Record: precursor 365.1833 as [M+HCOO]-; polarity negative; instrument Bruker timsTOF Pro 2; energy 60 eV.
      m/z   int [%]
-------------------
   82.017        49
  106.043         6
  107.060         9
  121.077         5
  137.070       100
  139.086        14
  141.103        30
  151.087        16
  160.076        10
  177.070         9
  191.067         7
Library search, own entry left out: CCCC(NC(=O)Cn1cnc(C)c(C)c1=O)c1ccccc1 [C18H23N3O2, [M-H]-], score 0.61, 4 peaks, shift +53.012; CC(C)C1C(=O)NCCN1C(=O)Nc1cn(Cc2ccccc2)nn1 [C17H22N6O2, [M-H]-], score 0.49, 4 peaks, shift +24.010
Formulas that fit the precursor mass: C16H24N4O3 (+0.8 ppm), C11H24F4N4O2 (+4.9 ppm), C15H29ClN2O3 (-4.9 ppm), C14H23F3N4O (+8.4 ppm), C12H20N10O (+9.2 ppm); 19 CHNOPSFCl formulas within 10 ppm
Predicted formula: C16H24N4O3
Q: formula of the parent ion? C17H25N4O5-
Molecular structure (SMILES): CC(=O)NC1CCCN(C(=O)Cn2cnc(C(C)C)cc2=O)C1
Name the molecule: N-(1-{2-[6-oxo-4-(propan-2-yl)-1,6-dihydropyrimidin-1-yl]acetyl}piperidin-3-yl)acetamide
